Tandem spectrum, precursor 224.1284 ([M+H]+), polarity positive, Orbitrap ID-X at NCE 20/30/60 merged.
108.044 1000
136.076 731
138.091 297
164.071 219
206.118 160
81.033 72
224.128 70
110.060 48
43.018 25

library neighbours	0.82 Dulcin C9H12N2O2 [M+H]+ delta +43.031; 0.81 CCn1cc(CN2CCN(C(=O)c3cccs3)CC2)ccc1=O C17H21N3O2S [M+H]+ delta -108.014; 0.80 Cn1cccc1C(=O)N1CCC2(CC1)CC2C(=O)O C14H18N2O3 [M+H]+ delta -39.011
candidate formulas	C12H17NO3 (+1.3 ppm), C10H19F2NS (+2.2 ppm), C9H18FNO4 (-3.9 ppm)
formula	C12H17NO3
fragments	206.118 C12H16NO2+, 164.071 C9H10NO2+, 138.091 C8H12NO+, 136.076 C8H10NO+, 110.060 C6H8NO+, 108.044 C6H6NO+
class	Benzenoids > Benzene and substituted derivatives > Anilides
groups	amide, alcohol, benzene ring
smiles	CCOc1ccc(NC(=O)CC(C)O)cc1
name	Bucetin
